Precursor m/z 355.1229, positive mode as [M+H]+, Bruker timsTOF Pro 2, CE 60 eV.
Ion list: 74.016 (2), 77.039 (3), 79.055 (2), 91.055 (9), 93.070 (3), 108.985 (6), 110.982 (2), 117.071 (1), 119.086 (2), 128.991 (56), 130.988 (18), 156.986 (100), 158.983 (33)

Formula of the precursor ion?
C17H21ClFN2O3+
Neutral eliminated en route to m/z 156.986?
C10H18N2O2
Peaks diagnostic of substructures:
77.039 = phenyl
Neutral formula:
C17H20ClFN2O3
Detected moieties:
amide, benzene ring, piperidine, aryl fluoride, aryl chloride
Which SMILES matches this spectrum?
O1C(C(N)=O)CCC1C1CCN(C(=O)c2cc(F)ccc2Cl)CC1
